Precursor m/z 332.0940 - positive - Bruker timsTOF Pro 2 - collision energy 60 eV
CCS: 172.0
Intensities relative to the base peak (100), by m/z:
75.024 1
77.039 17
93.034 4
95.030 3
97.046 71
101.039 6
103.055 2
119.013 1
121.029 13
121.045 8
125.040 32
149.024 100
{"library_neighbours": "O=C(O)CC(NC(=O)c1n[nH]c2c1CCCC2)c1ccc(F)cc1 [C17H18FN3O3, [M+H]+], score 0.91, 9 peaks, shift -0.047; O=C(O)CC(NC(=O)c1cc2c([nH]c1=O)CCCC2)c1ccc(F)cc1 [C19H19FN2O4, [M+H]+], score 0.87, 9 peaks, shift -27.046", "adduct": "[M+H]+", "formula": "C17H14FNO5", "smiles": "O=C(O)CC(NC(=O)c1cccc2c1OCO2)c1ccc(F)cc1", "name": "3-[(1,3-dioxaindan-4-yl)formamido]-3-(4-fluorophenyl)propanoic acid"}
